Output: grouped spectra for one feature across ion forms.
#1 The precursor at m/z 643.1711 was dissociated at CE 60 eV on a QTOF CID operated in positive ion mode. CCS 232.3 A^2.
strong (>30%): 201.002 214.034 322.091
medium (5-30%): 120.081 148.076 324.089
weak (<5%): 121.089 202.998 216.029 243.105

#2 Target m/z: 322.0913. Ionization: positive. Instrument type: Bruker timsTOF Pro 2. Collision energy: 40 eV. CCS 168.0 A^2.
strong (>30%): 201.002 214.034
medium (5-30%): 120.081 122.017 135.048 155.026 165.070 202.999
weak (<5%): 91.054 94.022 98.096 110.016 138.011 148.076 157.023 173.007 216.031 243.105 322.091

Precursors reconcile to 321.0819 from 643.1711 as [2M+H]+, 321.0840 from 322.0913 as [M+H]+.
{"formula": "C16H16FNO3S", "fragments": "from the [M+H]+ precursor, 148.076 C9H10NO+; 122.017 C7H3FO+; 120.081 C8H10N+; 91.054 C7H7+", "smiles": "Cc1cccc(N(C)C(=O)c2cc(S(C)(=O)=O)ccc2F)c1", "name": "2-fluoro-5-methanesulfonyl-N-methyl-N-(3-methylphenyl)benzamide"}
